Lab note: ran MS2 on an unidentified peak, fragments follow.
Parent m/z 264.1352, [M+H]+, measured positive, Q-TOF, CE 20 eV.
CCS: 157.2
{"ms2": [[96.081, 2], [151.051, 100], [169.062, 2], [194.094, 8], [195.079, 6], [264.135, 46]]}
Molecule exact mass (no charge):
263.1270
Precursor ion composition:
C13H18N3O3+
Assigned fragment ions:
195.079 C12H9N3+, 194.094 C9H12N3O2+, 151.051 C7H7N2O2+
The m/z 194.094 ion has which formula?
C9H12N3O2+
Which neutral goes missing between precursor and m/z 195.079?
CH9O3
Identify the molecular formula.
C13H17N3O3
What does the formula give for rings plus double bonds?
7
Structural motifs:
amide; morpholine; pyrazole
Structure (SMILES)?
O=C(c1cc2n(n1)CCCO2)N1CCOCC12CC2
